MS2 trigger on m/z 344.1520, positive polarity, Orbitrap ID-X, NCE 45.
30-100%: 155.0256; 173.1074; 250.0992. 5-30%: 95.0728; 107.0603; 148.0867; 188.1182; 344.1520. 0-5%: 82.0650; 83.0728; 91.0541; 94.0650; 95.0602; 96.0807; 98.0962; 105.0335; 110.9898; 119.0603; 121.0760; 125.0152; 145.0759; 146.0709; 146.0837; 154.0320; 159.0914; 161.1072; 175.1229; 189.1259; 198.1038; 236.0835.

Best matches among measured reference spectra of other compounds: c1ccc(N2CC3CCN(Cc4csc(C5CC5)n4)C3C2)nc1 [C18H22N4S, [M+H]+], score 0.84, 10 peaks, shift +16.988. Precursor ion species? [M+H]+. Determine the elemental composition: C19H22ClN3O. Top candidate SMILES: N1(Cc2cccc(OC)c2Cl)CCC2CN(c3ccccn3)CC21. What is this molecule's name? 2-{1-[(2-chloro-3-methoxyphenyl)methyl]-octahydropyrrolo[2,3-c]pyrrol-5-yl}pyridine.
